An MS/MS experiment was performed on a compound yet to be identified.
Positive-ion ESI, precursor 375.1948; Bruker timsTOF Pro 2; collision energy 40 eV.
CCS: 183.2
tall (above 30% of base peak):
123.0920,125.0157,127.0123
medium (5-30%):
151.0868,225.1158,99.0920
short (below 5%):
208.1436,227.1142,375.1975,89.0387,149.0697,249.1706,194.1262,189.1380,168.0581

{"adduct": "[M+H]+", "formula": "C20H27ClN4O", "name": "1-{4-[(4-chlorophenyl)methyl]-1,4-diazepan-1-yl}-2-(1,3,5-trimethyl-1H-pyrazol-4-yl)ethan-1-one", "smiles": "Cc1nn(C)c(C)c1CC(=O)N1CCCN(Cc2ccc(Cl)cc2)CC1"}
